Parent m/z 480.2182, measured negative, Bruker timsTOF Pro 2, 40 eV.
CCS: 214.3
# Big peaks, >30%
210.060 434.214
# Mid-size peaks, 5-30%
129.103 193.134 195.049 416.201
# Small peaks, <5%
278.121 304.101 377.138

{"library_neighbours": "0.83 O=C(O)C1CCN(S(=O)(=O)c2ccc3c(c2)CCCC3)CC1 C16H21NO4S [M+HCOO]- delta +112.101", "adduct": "[M+HCOO]-", "candidate_formulas": "C22H33N3O4S (+1.9 ppm), C17H31ClF5N5 (+2.7 ppm), C21H35ClFNO5 (+2.8 ppm), C19H35ClFN5OS (-8.0 ppm); 107 CHNOPSFCl formulas within 10 ppm", "formula": "C22H33N3O4S", "precursor_ion": "C23H34N3O6S-", "neutral_losses": "CH2O2 (formic acid from the adduct) to 434.214", "smiles": "CC(C)(C)C(NC(=O)C1CCN(S(=O)(=O)c2ccc3c(c2)CCCC3)CC1)C(N)=O"}
